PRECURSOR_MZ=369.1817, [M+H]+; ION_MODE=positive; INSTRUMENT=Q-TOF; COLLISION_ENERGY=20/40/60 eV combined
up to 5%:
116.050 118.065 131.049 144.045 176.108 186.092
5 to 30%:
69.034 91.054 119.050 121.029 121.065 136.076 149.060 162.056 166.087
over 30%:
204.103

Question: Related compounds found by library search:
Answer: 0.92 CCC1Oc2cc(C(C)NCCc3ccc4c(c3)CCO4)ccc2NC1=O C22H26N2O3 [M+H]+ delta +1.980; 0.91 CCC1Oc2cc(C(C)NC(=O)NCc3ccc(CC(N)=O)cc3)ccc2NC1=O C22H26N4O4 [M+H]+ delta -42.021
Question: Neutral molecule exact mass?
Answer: 368.1736
Question: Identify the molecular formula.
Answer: C21H24N2O4
Question: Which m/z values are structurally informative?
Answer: 91.054 = benzyl/tropylium
Question: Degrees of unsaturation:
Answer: 11
Question: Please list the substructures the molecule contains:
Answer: amide, lactam, benzene ring
Question: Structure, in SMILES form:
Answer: CCOc1ccccc1C(=O)NC(C)c1ccc2c(c1)OC(CC)C(=O)N2
